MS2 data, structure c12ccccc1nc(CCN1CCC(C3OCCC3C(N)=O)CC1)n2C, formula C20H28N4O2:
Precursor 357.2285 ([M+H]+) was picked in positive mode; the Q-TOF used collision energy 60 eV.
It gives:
91.055 22; 95.086 17; 96.082 21; 108.082 39; 109.089 24; 135.089 42; 148.113 36; 166.123 100; 168.139 48; 176.108 26; 194.118 71; 211.145 30
CCS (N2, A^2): 191.1
